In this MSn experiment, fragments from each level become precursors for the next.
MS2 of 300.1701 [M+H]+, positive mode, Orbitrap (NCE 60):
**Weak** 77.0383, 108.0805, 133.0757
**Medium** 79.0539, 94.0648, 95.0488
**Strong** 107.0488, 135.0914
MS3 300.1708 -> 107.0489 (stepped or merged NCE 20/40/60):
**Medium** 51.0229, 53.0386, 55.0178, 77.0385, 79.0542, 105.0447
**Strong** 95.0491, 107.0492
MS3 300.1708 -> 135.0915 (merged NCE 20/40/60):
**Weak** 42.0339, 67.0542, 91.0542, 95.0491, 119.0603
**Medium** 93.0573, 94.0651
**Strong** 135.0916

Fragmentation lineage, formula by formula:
C17H22N3O2+ -(C10H15N3O)-> C7H7O+
C17H22N3O2+ -(C9H11NO2)-> C8H11N2+
{"formula": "C17H21N3O2", "smiles": "CN(Cc1cccc(O)c1)C(=O)C1CCc2cnn(C)c2C1"}
